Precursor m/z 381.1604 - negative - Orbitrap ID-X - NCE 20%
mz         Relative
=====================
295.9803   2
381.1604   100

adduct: [M-H]-
formula: C17H26N4O4S
